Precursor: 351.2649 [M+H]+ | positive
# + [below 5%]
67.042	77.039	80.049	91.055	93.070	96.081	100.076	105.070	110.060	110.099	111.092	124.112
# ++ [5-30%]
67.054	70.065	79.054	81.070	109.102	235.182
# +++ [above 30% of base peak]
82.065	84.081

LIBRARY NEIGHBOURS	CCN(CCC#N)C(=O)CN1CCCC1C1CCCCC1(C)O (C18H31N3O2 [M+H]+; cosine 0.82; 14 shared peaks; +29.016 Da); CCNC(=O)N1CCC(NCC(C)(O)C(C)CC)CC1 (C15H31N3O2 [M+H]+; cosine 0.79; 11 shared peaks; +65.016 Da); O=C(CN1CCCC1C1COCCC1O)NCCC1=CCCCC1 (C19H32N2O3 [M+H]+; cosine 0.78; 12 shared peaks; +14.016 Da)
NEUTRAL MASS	350.2569
CANDIDATE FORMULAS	C13H34N8OS (0.0 ppm), C20H34N2O3 (+1.9 ppm), C20H34F4 (-5.8 ppm); 17 CHNOPSFCl formulas within 10 ppm
FORMULA	C20H34N2O3
FRAGMENTS	109.102 C8H13+; 84.081 C5H10N+; 82.065 C5H8N+
RDBE	5
SMILES	C(CNC(=O)CN1CCCC1C1COCCC1(C)O)C1=CCCCC1
INSTRUMENT	Bruker timsTOF Pro 2
COLLISION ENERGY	60 eV
CCS	190.2
